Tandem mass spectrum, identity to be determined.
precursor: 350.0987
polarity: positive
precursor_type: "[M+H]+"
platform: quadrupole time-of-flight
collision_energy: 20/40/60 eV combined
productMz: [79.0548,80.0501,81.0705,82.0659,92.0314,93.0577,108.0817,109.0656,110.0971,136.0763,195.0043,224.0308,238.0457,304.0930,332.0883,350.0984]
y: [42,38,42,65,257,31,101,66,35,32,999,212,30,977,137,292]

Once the [M+H]+ adduct is accounted for, M = 350.0987 - 1.0073 = 349.0914 Da.
Mass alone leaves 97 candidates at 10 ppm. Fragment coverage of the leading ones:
C12H15F3N5O2P -0.4 ppm, 100%
C11H11F4N7O2 +1.1 ppm, 100%
C13H17F2N3O4S +1.8 ppm, 100%
C11H19F3NO6P +3.5 ppm, 99%
C9H16F4N5O3P -3.6 ppm, 100%
Candidates C13H17F2N3O4S and C11H11F4N7O2 share identical fragment coverage; final call C13H17F2N3O4S (+1.8 ppm, RDBE 6).
Proposed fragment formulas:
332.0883 C13H16F2N3O3S+, loss of water (H2O)
304.0930 C12H16F2N3O2S+, loss of formic acid (or H2O + CO) (CH2O2)
224.0308 C6H8F2N3O2S+, loss of C7H10O2
195.0043 C5H5F2N2O2S+, loss of C8H13NO2
136.0763 C8H10NO+, loss of C5H8F2N2O3S
110.0971 C7H12N+, loss of C6H6F2N2O4S
93.0577 C6H7N+, loss of C7H11F2N2O4S
82.0659 C5H8N+, loss of C8H10F2N2O4S
81.0705 C6H9+, loss of C7H9F2N3O4S
The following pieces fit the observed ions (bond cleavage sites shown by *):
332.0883 *C(=O)C1CC12CCN(S(=O)(=O)c1cnn(CC(F)F)c1)CC2
304.0930 *C1CC12CCN(S(=O)(=O)c1cnn(CC(F)F)c1)CC2
195.0043 *S(=O)(=O)c1cnn(CC(F)F)c1
136.0763 *C(=O)C1CC12CCN(*)CC2
Correct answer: O=C(O)C1CC12CCN(S(=O)(=O)c1cnn(CC(F)F)c1)CC2 with formula C13H17F2N3O4S
